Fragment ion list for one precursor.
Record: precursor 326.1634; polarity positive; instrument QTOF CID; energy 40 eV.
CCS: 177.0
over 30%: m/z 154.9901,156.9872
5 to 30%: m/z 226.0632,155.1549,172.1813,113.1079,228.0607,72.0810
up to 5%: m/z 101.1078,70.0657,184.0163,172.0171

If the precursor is [M+H]+, then M = 326.1634 - 1.0073 = 325.1561 Da.
Elemental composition C16H24ClN3O2 (+1.3 ppm, RDBE 6), picked from 32 formulas within 10 ppm.
Given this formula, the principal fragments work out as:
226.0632 C11H13ClNO2+, loss of C5H12N2
172.1813 C9H22N3+, loss of C7H3ClO2
155.1549 C9H19N2+, loss of C7H6ClNO2
154.9901 C7H4ClO2+, loss of C9H21N3
113.1079 C6H13N2+, loss of C10H12ClNO2
On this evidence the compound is 4-chloro-2-hydroxy-N-[2-methyl-3-(4-methylpiperazin-1-yl)propyl]benzamide (C16H24ClN3O2), SMILES CC(CNC(=O)c1ccc(Cl)cc1O)CN1CCN(C)CC1.
